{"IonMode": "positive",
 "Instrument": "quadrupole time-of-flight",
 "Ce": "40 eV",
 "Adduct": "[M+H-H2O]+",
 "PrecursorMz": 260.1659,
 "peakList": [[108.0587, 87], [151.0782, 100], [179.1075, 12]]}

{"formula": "C16H23NO3", "smiles": "COc1cc(CN2CCC(O)(C3CC3)C2)cc(OC)c1", "name": "3-cyclopropyl-1-[(3,5-dimethoxyphenyl)methyl]pyrrolidin-3-ol"}
